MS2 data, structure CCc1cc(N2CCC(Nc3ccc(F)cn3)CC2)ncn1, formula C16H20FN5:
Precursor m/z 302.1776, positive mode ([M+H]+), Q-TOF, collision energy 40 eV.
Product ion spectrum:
strong (>30%): 136.088 [C7H10N3+]
medium (5-30%): 190.135 [C11H16N3+] 162.103 [C9H12N3+] 151.068 [C8H8FN2+]
weak (<5%): 107.061 [C6H7N2+] 124.088 [C6H10N3+]
CCS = 177.8
